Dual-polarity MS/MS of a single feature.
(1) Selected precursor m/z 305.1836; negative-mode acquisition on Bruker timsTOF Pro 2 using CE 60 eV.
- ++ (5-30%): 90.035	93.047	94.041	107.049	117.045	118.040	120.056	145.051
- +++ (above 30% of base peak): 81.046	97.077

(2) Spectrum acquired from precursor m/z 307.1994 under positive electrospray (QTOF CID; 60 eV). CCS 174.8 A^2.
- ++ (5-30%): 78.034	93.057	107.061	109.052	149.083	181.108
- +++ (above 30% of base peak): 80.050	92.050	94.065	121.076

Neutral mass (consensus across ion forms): 306.1909 from 305.1836 as [M-H]-; 306.1921 from 307.1994 as [M+H]+
{"formula": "C13H22N8O", "fragments": "from the [M+H]+ precursor, 149.083 C7H9N4+, 94.065 C6H8N+, 93.057 C6H7N+, 92.050 C6H6N+, 80.050 C5H6N+", "smiles": "n1nc(C2CN(Cc3nnnn3C(C)(C)C)CC2OC)c[nH]1"}
